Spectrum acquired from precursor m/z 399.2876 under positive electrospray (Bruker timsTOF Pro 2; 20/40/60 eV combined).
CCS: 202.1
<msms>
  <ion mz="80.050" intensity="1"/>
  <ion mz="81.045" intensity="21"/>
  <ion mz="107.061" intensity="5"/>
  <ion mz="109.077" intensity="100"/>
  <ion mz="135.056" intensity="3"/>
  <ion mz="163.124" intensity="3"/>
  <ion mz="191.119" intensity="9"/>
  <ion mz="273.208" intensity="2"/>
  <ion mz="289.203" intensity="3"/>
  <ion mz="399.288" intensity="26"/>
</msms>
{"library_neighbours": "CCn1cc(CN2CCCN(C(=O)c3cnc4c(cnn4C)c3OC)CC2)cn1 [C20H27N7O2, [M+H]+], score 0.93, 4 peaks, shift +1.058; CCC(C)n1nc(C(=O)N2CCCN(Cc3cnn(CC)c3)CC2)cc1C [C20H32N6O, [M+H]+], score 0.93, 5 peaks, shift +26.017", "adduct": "[M+H]+", "formula": "C22H34N6O", "fragments": "191.119 C11H15N2O+, 109.077 C6H9N2+, 81.045 C4H5N2+", "smiles": "C1CC1c1c(C(=O)N2CCCN(Cc3cnn(CC)c3)CC2)cnn1CC(C)C"}
